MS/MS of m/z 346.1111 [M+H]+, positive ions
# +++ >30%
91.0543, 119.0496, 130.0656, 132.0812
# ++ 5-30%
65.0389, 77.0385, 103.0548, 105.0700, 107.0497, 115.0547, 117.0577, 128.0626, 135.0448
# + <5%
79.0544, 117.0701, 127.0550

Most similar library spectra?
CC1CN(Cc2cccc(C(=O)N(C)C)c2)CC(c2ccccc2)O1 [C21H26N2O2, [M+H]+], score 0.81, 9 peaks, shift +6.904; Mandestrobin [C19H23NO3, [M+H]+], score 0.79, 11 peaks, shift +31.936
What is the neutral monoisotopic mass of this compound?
345.1035
Candidate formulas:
C18H19NO4S (+1.0 ppm), C21H16ClN3 (+1.6 ppm), C12H24ClNO6S (+7.4 ppm); 74 CHNOPSFCl formulas within 10 ppm
Suggest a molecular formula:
C18H19NO4S
Annotated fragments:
132.0812 C9H10N+; 130.0656 C9H8N+; 119.0496 C8H7O+; 117.0577 C8H7N+; 91.0543 C7H7+
Hallmark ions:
91.0543 = benzyl/tropylium; 77.0385 = phenyl
How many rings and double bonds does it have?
10
2D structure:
O=S(=O)(c1ccc2c(c1)CCO2)N1CCOC(c2ccccc2)C1
Which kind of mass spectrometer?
Bruker timsTOF Pro 2
Which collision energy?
60 eV
CCS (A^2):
178.9
